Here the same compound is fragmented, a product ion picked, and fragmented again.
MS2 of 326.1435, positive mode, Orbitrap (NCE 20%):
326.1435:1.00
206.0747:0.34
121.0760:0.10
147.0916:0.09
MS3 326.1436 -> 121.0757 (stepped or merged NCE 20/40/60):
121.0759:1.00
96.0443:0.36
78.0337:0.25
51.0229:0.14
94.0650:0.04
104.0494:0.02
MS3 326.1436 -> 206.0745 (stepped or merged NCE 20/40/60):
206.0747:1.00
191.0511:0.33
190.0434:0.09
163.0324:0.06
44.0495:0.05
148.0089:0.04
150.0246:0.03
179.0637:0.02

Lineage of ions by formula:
C17H20N5S+ -(C10H11N3S)-> C7H9N2+
C17H20N5S+ -(C7H8N2)-> C10H12N3S+
1. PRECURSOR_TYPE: [M+H]+
2. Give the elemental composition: C17H19N5S
3. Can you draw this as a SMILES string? CCc1cc2c(N3CCN(c4ccccn4)CC3)ncnc2s1
